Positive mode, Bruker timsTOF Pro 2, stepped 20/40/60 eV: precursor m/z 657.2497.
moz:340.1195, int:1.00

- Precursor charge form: [2M+Na]+
- Chemical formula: C17H20ClN3O
